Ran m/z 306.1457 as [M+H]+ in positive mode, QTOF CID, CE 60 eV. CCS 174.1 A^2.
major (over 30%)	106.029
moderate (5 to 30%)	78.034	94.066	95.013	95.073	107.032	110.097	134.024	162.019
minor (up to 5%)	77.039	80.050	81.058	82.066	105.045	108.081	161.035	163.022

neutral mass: 305.1376
fragments: 162.019 C8H4NO3+, 106.029 C6H4NO+, 78.034 C5H4N+
formula: C15H19N3O4
rdbe: 8
name: 5-(furan-2-yl)-N-[(4-hydroxy-1-methylpiperidin-4-yl)methyl]-1,3-oxazole-4-carboxamide
smiles: CN1CCC(O)(CNC(=O)c2ncoc2-c2ccco2)CC1
